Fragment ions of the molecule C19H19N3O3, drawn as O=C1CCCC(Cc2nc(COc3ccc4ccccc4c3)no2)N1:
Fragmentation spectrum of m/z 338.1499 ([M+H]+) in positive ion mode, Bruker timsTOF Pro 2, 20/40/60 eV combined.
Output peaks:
moz: [98.061,115.055,127.055,130.066,154.066,157.066,158.061,182.065,199.088,241.098,338.151]
y: [47,11,16,32,8,9,63,33,100,42,14]
ion: ["C5H8NO+","C9H7+","C10H7+",null,null,"C11H9O+",null,null,"C12H11N2O+","C14H13N2O2+","C19H20N3O3+"]
CCS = 172.3
